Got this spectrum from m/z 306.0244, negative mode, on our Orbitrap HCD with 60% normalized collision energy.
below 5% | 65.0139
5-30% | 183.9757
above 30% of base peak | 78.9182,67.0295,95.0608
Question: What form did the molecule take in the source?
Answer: [M-H]-
Question: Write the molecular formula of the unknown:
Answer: C13H14BrN3O
Question: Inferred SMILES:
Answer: c1(NC(=O)c2cnn(CC)c2)ccc(Br)c(C)c1
